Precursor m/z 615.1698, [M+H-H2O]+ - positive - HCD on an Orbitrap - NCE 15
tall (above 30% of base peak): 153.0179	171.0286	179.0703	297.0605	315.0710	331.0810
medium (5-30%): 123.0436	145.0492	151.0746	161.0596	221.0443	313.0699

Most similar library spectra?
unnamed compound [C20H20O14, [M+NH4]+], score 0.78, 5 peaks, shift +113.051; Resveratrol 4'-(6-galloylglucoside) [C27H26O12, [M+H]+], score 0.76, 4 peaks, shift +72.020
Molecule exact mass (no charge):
632.1741
Candidate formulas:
C29H34Cl2N6O4S (-1.3 ppm), C30H32O15 (-1.6 ppm), C25H32ClF6N4O4P (-3.6 ppm), C32H30Cl2N6O4 (+4.0 ppm); 533 CHNOPSFCl formulas within 5 ppm
Which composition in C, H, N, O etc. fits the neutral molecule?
C30H32O15
MS2 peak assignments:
331.0810 C17H15O7+; 315.0710 C13H15O9+; 179.0703 C10H11O3+; 171.0286 C7H7O5+; 153.0179 C7H5O4+
Likely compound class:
Lipids and lipid-like molecules / Prenol lipids
Natural-product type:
Terpenoids; Monoterpenoids
Functional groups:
ester; phenol; alcohol; glycoside; benzene ring
State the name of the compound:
galloylpaeoniflorin
Canonical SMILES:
CC12CC3(O)OC(O1)C1(COC(=O)c4ccccc4)C3CC21OC1OC(COC(=O)c2cc(O)c(O)c(O)c2)C(O)C(O)C1O
Found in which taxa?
Paeonia lactiflora, Paeonia suffruticosa, Paeonia veitchii, among others
